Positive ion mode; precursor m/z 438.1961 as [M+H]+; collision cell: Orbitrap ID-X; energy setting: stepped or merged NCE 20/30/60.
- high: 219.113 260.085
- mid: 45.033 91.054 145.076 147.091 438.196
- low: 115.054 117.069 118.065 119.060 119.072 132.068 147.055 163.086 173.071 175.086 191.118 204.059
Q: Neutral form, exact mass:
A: 437.1885
Q: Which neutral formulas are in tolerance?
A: C23H27N5O2S (+0.6 ppm), C17H34F3NO4S2 (+1.6 ppm), C12H27ClF3N9O3 (+2.5 ppm); 75 CHNOPSFCl formulas within 5 ppm
Q: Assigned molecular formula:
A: C23H27N5O2S
Q: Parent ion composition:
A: C23H28N5O2S+
Q: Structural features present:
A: amide, aniline nitrogen, thioether, benzene ring, morpholine
Q: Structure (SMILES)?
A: CCn1c(Cc2ccccc2)nnc1SCC(=O)Nc1ccccc1N1CCOCC1
